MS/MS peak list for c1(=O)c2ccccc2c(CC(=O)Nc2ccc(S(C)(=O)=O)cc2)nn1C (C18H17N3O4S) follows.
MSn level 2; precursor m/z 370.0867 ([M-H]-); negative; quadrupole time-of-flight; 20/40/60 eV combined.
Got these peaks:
strong (>30%): 173.0721 370.0871
medium (5-30%): 102.0356 158.0487 196.0071
weak (<5%): 160.0410
